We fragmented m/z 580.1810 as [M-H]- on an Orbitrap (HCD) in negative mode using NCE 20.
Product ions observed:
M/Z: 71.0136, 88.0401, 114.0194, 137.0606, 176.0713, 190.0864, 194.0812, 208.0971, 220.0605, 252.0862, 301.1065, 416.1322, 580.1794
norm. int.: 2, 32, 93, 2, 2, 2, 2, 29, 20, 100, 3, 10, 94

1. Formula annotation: C30H31NO11
2. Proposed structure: COc1cc(C)c(C(=O)Oc2cc(C)c(C(=O)Oc3cc(C)c(C(=O)NC(C)C(=O)O)c(O)c3)c(OC)c2)c(OC)c1
3. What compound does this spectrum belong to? Amidepsine E
